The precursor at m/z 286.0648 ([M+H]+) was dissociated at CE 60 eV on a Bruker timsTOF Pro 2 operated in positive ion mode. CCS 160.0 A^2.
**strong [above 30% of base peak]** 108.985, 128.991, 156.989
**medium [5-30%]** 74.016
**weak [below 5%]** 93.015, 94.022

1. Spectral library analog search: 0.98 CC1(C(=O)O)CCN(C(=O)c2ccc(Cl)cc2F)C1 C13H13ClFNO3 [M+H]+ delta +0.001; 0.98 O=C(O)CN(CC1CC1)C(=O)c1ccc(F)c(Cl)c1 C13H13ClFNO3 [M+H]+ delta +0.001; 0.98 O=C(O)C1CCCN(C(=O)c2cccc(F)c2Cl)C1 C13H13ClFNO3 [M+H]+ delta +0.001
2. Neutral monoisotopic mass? 285.0568
3. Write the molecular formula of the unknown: C13H13ClFNO3
4. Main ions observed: 128.991 C6H3ClF+, 94.022 C6H3F+, 93.015 C6H2F+
5. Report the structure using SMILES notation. CC1(C(=O)O)CCN(C(=O)c2cc(Cl)ccc2F)C1
